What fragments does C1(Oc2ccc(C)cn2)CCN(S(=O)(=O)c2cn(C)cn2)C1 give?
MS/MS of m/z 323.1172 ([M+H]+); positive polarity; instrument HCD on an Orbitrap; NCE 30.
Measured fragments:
STRONG, above 30% of base peak: m/z 131.0273 / 214.0646 [C8H12N3O2S+]
MEDIUM, 5-30%: m/z 68.0493 [C4H6N+] / 69.0571 [C4H7N+] / 110.0599 [C6H8NO+] / 113.0166 / 129.0115 [C4H5N2OS+] / 150.0909 [C9H12NO+] / 150.1026 / 162.0913 [C10H12NO+] / 163.0171 / 323.1175 [C14H19N4O3S+]
WEAK, below 5%: m/z 83.0602 [C4H7N2+] / 84.0442 [C4H6NO+] / 147.0221 [C4H7N2O2S+]
